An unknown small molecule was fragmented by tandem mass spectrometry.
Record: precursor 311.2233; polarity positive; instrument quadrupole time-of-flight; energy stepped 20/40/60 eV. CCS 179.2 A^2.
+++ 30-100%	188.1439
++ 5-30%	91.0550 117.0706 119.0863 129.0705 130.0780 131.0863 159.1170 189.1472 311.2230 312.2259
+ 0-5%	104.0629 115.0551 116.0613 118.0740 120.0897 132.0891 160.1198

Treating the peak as [M+H]+ leaves a neutral of 311.2233 - 1.0073 = 310.2160 Da.
10 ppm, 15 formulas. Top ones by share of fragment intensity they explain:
C19H26N4 +0.9 ppm, 86%
C9H24F2N10 +2.2 ppm, 63%
C16H27FN4O -2.8 ppm, 83%
C16H30N4S -10.0 ppm, 82%
Candidate C19H26N4 preferred (+0.9 ppm, RDBE 9); candidates such as C16H27FN4O achieve the same coverage only with more heteroatom kinds.
With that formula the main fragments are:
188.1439 C13H18N+, loss of C6H9N3
159.1170 C12H15+, loss of C7H12N4
131.0863 C10H11+, loss of C9H16N4
130.0780 C10H10+, loss of C9H17N4
129.0705 C10H9+, loss of C9H18N4
119.0863 C9H11+, loss of C10H16N4
117.0706 C9H9+, loss of C10H18N4
115.0551 C9H7+, loss of C10H20N4
91.0550 C7H7+, loss of C12H20N4; benzyl/tropylium
Candidate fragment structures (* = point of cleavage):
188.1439 *CN1CCC(c2ccc(CC)cc2)C1
159.1170 *CCC(C*)c1ccc(CC)cc1
119.0863 *C(*)c1ccc(CC)cc1
117.0706 *C(*)c1ccc(CC)cc1
The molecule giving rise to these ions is CCc1ccc(C2CCN(Cc3nnc4n3CCCC4)C2)cc1 (C19H26N4).
